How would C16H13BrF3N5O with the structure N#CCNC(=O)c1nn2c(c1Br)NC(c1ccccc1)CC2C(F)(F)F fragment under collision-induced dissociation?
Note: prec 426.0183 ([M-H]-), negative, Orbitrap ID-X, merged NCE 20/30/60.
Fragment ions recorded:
41.998 10 CNO-
68.995 10 CF3-
78.919 100 Br-
194.072 25
247.982 8 C10H7BrN3-
249.078 26 C14H9N4O-
264.075 8 C13H9F3N3-
291.086 11 C14H10F3N4-
302.989 35 C12H8BrN4O-
319.081 51 C15H10F3N4O-
329.999 36 C13H9BrN5O-
426.018 33 C16H12BrF3N5O-
